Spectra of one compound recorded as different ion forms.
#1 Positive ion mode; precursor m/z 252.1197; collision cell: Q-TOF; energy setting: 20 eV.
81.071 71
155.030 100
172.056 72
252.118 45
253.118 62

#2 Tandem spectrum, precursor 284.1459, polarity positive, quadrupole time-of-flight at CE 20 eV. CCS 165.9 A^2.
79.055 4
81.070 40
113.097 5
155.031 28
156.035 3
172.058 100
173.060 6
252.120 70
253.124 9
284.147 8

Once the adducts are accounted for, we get 283.1386 from 252.1197 as [M+H-CH3OH]+; 283.1386 from 284.1459 as [M+H]+.
What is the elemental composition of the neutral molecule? C15H19F2NO2
Determine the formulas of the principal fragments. from the [M+H]+ precursor, 252.120 C14H16F2NO+; 172.058 C8H8F2NO+; 155.031 C8H5F2O+; 113.097 C7H13O+; 81.070 C6H9+
SMILES: O=C(NC1CCC(OC)CC1)c1cc(F)c(C)cc1F
